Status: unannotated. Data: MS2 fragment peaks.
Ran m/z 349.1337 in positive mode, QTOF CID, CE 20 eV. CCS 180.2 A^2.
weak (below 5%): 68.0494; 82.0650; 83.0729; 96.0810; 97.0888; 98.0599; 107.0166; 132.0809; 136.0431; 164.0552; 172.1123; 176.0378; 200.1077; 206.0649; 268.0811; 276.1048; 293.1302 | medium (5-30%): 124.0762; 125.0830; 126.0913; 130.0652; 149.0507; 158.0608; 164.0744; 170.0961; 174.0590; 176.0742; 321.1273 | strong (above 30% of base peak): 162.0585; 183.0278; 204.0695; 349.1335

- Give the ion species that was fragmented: [M+H]+
- Formula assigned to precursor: C16H21N4O3S+
- Interpret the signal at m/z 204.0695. C8H14NO3S+
- What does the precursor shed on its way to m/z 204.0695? C8H7N3
- What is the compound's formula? C16H20N4O3S
- Total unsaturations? 9
- Structure, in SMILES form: O=C(Cn1cc(-c2ccccc2)nn1)N(CCS(C)(=O)=O)C1CC1
